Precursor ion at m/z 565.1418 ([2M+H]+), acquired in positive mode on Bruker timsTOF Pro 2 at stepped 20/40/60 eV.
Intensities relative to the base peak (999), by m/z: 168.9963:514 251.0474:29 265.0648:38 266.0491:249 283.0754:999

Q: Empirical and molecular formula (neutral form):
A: C12H14N2O4S
Q: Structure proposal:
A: COC(=O)c1ccc(C(=O)NC2CCC(=O)NC2)s1
